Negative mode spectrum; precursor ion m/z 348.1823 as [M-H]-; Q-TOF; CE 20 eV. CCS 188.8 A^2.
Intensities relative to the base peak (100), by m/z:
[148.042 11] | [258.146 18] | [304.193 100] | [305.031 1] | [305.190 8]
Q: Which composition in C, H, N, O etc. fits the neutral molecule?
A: C19H27NO5
Q: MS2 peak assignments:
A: 304.193 C18H26NO3-, 148.042 C8H6NO2-
Q: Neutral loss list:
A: CO2 (carbon dioxide) to 304.193
Q: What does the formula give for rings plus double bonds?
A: 7
Q: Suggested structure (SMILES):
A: CCOC1CC(NC(=O)c2c(C)coc2CC(=O)O)C12CCCCC2
